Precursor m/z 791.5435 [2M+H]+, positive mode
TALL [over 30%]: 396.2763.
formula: C23H33N5O
instrument: Bruker timsTOF Pro 2
collision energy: 20 eV
ccs: 283.8
